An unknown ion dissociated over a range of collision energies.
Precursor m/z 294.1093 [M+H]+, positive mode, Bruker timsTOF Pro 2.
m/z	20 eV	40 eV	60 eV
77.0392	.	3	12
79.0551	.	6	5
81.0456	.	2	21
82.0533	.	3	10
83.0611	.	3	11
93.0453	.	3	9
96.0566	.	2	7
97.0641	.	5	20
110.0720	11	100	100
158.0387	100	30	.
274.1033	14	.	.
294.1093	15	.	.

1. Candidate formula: C11H17F2N3O2S
2. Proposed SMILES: CN(c1ccn(C)n1)S(=O)(=O)CC1C(C)(C)C1(F)F
